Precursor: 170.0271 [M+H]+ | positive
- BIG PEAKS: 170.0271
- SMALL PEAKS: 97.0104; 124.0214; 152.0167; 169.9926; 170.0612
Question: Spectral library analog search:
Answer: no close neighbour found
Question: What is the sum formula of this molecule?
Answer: C7H7NO2S
Question: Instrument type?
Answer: Orbitrap ID-X
Question: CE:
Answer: 20% (normalized)
